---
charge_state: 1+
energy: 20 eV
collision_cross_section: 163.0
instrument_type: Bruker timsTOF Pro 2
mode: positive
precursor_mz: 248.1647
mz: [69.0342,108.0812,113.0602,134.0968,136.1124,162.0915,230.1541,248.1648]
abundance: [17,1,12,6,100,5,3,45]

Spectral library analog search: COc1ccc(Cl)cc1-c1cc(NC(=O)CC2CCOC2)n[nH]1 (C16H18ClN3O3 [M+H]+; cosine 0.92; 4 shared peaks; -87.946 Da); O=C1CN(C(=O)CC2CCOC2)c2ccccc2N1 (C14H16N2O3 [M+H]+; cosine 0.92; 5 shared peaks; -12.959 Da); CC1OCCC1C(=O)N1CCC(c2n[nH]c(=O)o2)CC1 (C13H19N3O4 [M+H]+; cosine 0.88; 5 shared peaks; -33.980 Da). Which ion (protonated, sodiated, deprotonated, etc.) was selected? [M+H]+. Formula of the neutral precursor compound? C15H21NO2. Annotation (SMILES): Cc1ccc(NC(=O)CC2CCOC2)cc1CC.
